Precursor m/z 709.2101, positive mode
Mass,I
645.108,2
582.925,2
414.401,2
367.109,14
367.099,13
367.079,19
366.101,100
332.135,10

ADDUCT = [2M+Na]+
FORMULA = C16H17N5O2S
INSTRUMENT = Bruker timsTOF Pro 2
COLLISION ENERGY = 60 eV
CCS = 253.4
